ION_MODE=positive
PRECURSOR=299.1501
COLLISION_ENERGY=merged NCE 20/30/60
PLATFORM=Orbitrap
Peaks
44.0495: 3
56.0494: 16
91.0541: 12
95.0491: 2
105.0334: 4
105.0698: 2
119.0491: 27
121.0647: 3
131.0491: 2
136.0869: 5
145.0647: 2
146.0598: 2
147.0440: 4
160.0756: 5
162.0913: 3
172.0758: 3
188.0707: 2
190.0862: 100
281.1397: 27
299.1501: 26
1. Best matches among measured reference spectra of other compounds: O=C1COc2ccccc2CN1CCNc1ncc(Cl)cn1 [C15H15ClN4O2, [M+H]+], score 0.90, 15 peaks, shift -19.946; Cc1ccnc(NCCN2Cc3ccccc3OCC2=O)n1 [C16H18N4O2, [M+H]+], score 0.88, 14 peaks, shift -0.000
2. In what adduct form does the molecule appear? [M+H]+
3. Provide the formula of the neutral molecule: C16H18N4O2
4. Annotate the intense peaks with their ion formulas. 281.1397 C16H17N4O+, 190.0862 C11H12NO2+, 119.0491 C8H7O+
5. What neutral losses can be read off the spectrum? H2O (water) to 281.1397
6. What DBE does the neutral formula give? 10
7. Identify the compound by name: 4-{2-[(5-methylpyrimidin-2-yl)amino]ethyl}-2,3,4,5-tetrahydro-1,4-benzoxazepin-3-one
8. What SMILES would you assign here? c12ccccc1CN(CCNc1ncc(C)cn1)C(=O)CO2
